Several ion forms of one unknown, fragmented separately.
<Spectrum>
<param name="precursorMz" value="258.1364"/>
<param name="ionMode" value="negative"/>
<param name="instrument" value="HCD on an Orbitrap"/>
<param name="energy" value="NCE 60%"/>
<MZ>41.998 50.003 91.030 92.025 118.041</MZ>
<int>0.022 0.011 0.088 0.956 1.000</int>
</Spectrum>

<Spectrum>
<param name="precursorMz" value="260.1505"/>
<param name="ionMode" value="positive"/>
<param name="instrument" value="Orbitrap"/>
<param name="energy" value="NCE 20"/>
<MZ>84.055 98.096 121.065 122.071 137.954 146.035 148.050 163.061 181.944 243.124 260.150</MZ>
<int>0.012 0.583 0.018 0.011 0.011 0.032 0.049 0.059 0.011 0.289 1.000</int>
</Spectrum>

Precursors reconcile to 259.1437 from 258.1364 as [M-H]-, 259.1432 from 260.1505 as [M+H]+.
What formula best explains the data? C13H17N5O. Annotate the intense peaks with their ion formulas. from the [M-H]- precursor, 118.041 C6H4N3-. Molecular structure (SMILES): CC1NCCCC1NC(=O)c1cnc2nccn2c1.
